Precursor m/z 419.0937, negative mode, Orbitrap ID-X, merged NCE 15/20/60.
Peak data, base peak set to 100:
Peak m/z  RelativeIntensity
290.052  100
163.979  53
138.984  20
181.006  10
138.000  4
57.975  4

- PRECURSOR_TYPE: [M-H]-
- Neutral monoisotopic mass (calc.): 420.1016
- Can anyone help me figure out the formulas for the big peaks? 290.052 C12H9FN5OS-
- Suggest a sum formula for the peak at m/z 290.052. C12H9FN5OS-
- Which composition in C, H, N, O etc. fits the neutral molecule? C17H17FN6O4S
- Substructure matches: carboxylic acid, amide, thioether, benzene ring, imidazole, pyrimidine, aryl fluoride
- SMILES: CC(=O)NC(CSc1nc2c(=O)[nH]c(N)nc2n1Cc1ccc(F)cc1)C(=O)O
